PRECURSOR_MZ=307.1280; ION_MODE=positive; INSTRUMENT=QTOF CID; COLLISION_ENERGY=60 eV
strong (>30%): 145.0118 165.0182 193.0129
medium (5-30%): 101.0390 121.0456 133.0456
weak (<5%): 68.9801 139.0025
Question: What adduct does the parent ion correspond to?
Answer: [M+H]+
Question: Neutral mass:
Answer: 306.1202
Question: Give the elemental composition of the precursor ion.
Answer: C16H20FN2OS+
Question: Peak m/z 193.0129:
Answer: C10H6FOS+
Question: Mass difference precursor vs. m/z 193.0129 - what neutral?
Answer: C6H14N2
Question: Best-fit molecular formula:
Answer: C16H19FN2OS
Question: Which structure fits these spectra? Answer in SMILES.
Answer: Cc1c(C(=O)N2CCC(N)CC2C)sc2cccc(F)c12
